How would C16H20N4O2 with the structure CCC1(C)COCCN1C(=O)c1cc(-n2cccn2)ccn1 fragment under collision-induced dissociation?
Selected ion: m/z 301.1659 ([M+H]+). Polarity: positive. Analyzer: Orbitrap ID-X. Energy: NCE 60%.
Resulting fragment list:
1) 162.0659 <1000>
2) 144.0553 <723>
3) 171.0663 <718>
4) 45.0333 <127>
5) 69.0444 <111>
6) 76.0179 <106>
7) 143.0601 <44>
8) 215.0928 <42>
9) 116.0492 <38>
10) 190.0609 <38>
11) 142.0523 <31>
12) 134.0598 <25>
13) 69.0696 <24>
14) 117.0444 <24>
15) 135.0550 <22>
